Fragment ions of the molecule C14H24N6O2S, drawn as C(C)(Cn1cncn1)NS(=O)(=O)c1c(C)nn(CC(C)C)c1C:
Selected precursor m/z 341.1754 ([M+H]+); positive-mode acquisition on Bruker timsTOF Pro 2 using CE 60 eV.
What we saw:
65.0386 = 7, 67.0544 = 3, 70.0400 = 15, 77.0390 = 3, 80.0491 = 6, 82.0651 = 16, 94.0650 = 8, 95.0605 = 33, 96.0681 = 11, 97.0760 = 18, 109.0762 = 21, 111.0552 = 18, 123.0662 = 6, 123.0923 = 4, 135.0924 = 3, 141.0117 = 6, 151.1234 = 17, 159.0228 = 100, 161.0187 = 4, 215.0848 = 9
Collision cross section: 182.2
